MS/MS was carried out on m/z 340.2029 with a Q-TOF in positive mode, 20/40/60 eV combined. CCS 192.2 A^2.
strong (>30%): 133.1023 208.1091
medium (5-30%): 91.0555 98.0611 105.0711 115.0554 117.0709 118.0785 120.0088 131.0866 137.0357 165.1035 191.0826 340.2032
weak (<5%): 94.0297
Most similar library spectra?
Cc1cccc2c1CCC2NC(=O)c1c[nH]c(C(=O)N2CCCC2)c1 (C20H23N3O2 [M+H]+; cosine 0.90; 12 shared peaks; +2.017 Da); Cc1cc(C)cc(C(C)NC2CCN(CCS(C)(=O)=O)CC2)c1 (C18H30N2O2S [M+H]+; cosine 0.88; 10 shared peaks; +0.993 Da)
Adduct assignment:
[M+H]+
What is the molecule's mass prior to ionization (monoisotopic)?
339.1947
Based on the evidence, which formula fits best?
C20H25N3O2
Can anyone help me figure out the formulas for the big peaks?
208.1091 C10H14N3O2+; 133.1023 C10H13+; 105.0711 C8H9+
Any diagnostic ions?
91.0555 = benzyl/tropylium
Which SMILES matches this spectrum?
Cc1cccc(C(C)NC(=O)c2c[nH]c(C(=O)N3CCCC3)c2)c1C
Chemical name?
N-[1-(2,3-dimethylphenyl)ethyl]-5-(pyrrolidine-1-carbonyl)-1H-pyrrole-3-carboxamide
